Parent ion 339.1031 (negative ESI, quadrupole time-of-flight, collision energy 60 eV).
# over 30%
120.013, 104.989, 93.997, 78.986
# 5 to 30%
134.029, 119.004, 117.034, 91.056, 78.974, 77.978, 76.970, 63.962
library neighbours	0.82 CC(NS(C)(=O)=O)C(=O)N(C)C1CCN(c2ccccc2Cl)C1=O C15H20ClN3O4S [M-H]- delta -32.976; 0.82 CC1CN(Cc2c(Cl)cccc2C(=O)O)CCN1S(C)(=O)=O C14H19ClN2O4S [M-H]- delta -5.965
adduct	[M-H]-
formula	C15H20N2O5S
precursor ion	C15H19N2O5S-
groups	carboxylic acid; amide; sulfonamide; benzene ring; piperazine
name	4-{2-[(3S)-4-methanesulfonyl-3-methylpiperazin-1-yl]-2-oxoethyl}benzoic acid
smiles	CC1CN(C(=O)Cc2ccc(C(=O)O)cc2)CCN1S(C)(=O)=O
